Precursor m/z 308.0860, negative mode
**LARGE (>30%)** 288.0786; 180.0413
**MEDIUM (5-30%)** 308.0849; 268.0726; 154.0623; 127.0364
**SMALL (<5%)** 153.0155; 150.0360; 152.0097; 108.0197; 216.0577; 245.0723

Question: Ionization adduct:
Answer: [M-H]-
Question: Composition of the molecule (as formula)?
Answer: C14H13F2N3O3
Question: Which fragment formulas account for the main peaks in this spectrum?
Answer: 288.0786 C14H11FN3O3-; 268.0726 C14H10N3O3-; 180.0413 C7H6N3O3-; 154.0623 C6H8N3O2-; 127.0364 C7H5F2-
Question: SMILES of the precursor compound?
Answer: CCOC(=O)c1cc(NC(=O)Cc2cccc(F)c2F)[nH]n1
Question: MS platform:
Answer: Bruker timsTOF Pro 2
Question: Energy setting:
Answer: 20 eV
Question: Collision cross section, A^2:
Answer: 183.8
